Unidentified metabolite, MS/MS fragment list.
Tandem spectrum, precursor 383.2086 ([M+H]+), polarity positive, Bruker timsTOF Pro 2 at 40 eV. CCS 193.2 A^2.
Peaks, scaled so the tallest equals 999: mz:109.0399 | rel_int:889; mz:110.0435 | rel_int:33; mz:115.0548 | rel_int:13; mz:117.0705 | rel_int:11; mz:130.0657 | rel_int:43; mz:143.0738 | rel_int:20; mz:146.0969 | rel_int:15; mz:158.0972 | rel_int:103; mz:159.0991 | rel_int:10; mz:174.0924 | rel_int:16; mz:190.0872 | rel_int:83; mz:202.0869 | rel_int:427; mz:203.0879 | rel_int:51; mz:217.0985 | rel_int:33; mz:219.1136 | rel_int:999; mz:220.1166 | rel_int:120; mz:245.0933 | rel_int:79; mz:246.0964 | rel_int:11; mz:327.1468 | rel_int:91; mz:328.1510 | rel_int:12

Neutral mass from [M+H]+: 383.2086 - 1.0073 = 382.2013 Da.
Mass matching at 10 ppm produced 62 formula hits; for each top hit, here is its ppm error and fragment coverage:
C18H27FN4O4 -0.8 ppm, 89%
C21H26N4O3 +2.2 ppm, 93%
C11H24F2N10O3 +3.2 ppm, 90%
C16H27ClN8O +4.4 ppm, 93%
C15H27N8O2P +4.9 ppm, 90%
Tied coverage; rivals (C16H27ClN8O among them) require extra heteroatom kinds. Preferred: C21H26N4O3, +2.2 ppm, RDBE 11.
Peak-by-peak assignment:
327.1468 C17H19N4O3+, loss of butene (C4H8)
245.0933 C13H13N2O3+, loss of C8H14N2
219.1136 C12H15N2O2+, loss of C9H12N2O
202.0869 C12H12NO2+, loss of C9H15N3O
190.0872 C11H12NO2+, loss of C10H15N3O
158.0972 C11H12N+, loss of C10H15N3O3
109.0399 C5H5N2O+, loss of C16H22N2O2
Give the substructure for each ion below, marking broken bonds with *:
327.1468 *n1ncc(C(=O)N2CCc3c(cccc3N3CCOC3=O)C2)c1C
245.0933 *C(=O)N1CCc2c(cccc2N2CCOC2=O)C1
219.1136 *N1CCc2c(cccc2N2CCOC2=O)C1
202.0869 *CCc1c(C*)cccc1N1CCOC1=O
This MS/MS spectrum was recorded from Cc1c(C(=O)N2CCc3c(cccc3N3CCOC3=O)C2)cnn1C(C)(C)C, which has the formula C21H26N4O3.
